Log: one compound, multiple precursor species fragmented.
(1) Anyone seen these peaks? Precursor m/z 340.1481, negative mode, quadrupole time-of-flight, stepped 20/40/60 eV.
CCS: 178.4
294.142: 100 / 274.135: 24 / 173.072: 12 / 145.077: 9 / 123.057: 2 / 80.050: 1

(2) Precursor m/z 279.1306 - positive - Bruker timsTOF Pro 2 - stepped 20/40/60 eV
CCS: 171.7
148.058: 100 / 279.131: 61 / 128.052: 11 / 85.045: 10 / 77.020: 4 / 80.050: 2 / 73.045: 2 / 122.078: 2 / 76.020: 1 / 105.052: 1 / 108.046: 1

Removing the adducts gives 295.1499 from 340.1481 as [M+HCOO]-; 295.1499 from 279.1306 as [M+H-NH3]+.
1. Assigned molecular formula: C15H19F2N3O
2. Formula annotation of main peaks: from the [M+H-NH3]+ precursor, 148.058 C6H8F2NO+; 128.052 C6H7FNO+; 85.045 C5H6F+; 77.020 C3H3F2+
3. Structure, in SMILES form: NC1c2ccccc2CC1NC(=O)N1CCC(F)(F)CC1
